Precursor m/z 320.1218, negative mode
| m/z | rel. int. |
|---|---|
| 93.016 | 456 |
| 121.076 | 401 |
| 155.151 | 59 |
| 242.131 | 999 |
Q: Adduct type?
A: [M-H]-
Q: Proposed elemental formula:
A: C16H17F2N3O2
Q: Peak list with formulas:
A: 121.076 C7H9N2-
Q: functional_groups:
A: amide; benzene ring; imidazole; aryl fluoride
Q: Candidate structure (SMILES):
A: O=C(NCc1cc(F)ccc1F)C1CCCOC1c1ncc[nH]1
Q: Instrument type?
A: Bruker timsTOF Pro 2
Q: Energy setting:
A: 40 eV
Q: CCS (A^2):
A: 191.2
